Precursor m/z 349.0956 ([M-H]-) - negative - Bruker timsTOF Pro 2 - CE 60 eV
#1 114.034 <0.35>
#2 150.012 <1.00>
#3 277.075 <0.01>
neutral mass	350.1033
candidate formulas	C17H19ClN2O4 (-1.3 ppm), C10H18F4N4O3S (-2.0 ppm), C10H19ClN8O2S (-3.3 ppm), C19H15FN4S (+7.8 ppm); 107 CHNOPSFCl formulas within 10 ppm
formula	C17H19ClN2O4
smiles	C(C1CCCO1)N(CCC(=O)O)C(=O)c1cc2ccc(Cl)cc2[nH]1
